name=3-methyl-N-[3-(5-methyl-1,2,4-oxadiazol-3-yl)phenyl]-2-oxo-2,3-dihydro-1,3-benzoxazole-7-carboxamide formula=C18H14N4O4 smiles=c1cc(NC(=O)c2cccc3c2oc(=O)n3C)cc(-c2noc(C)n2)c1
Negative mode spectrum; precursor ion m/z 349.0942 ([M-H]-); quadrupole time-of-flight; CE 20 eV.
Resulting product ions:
(104.049, 6) [C7H6N-] (133.039, 3) [C7H5N2O-] (148.040, 35) [C8H6NO2-] (158.035, 18) [C8H4N3O-] (305.105, 6) [C17H13N4O2-] (306.069, 3) (307.085, 51) [C16H11N4O3-] (349.092, 100) [C18H13N4O4-]
Collision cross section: 190.8
